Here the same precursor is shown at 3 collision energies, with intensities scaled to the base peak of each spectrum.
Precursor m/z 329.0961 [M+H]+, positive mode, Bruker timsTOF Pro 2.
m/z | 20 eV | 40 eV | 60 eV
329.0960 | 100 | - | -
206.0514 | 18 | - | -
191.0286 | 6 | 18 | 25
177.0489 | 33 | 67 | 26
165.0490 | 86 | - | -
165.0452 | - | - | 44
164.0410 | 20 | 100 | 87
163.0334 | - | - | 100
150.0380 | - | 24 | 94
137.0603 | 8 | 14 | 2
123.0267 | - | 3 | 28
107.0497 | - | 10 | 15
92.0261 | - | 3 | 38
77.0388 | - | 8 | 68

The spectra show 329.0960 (C17H17N2O3S+) as the strongest signal at low energy, with 163.0334 (C8H7N2S+) taking its place at high energy.
Q: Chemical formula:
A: C17H16N2O3S
Q: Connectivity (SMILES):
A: COc1ccc(OCC(=O)Nc2nc3ccc(C)cc3s2)cc1
Q: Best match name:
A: 2-(4-methoxyphenoxy)-N-(6-methyl-1,3-benzothiazol-2-yl)acetamide
